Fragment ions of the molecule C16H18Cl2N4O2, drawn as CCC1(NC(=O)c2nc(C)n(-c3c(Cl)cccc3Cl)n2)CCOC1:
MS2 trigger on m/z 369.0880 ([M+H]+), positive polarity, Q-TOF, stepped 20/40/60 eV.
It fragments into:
253.9895 (999), 271.0159 (804), 369.0885 (489), 184.9674 (347), 272.0096 (126), 132.9612 (96), 172.9675 (66), 253.0048 (52)
CCS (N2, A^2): 184.3
